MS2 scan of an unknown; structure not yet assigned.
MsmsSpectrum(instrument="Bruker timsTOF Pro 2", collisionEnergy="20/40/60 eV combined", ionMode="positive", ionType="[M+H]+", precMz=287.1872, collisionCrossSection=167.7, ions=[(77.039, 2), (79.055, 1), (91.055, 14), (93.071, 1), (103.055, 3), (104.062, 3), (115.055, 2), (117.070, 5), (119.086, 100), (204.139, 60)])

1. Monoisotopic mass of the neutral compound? 286.1794
2. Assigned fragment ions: 204.139 C13H18NO+; 119.086 C9H11+; 117.070 C9H9+; 104.062 C8H8+; 103.055 C8H7+; 91.055 C7H7+
3. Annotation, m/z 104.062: C8H8+
4. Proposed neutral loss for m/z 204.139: C3H5N3
5. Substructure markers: 91.055 = benzyl/tropylium; 77.039 = phenyl
6. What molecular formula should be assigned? C16H22N4O
7. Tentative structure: Cc1cccc(CN2CCOCC2c2ncnn2C)c1C
